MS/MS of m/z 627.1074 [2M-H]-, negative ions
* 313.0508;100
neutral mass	314.0571
formula	C15H11ClN4O2
instrument	Bruker timsTOF Pro 2
collision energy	40 eV
ccs	267.9
